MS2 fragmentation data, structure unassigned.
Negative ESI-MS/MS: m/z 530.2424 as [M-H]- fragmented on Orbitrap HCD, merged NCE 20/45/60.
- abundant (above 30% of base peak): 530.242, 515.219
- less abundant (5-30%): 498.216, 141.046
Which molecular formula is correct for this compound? C29H34ClN7O. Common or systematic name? HG-14-10-04. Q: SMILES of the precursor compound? COc1cc(N2CCC(N3CCN(C)CC3)CC2)ccc1Nc1ncc(Cl)c(-c2c[nH]c3ccccc23)n1.
